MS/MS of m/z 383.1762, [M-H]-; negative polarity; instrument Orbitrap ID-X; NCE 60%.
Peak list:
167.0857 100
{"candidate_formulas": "C25H24N2O2 (-0.8 ppm), C18H29F4O2P (-1.7 ppm), C16H30ClFN2O5 (+1.9 ppm), C22H25FN2O3 (-3.8 ppm); 41 CHNOPSFCl formulas within 5 ppm", "formula": "C25H24N2O2", "smiles": "O=C(C)N1CCCc2cc(NC(=O)Cc3ccc(-c4ccccc4)cc3)ccc21"}
